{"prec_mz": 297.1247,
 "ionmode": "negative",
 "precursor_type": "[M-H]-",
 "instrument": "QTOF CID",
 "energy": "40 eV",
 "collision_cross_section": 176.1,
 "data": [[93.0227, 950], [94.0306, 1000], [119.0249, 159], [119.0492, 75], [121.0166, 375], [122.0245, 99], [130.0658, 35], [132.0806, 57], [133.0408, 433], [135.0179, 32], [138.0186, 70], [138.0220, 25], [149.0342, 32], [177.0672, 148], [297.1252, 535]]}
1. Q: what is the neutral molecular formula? C17H18N2O3
2. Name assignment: 5-(2-methyl-5-phenylmorpholine-4-carbonyl)pyridin-2-ol
3. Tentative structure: CC1CN(C(=O)c2ccc(O)nc2)C(c2ccccc2)CO1
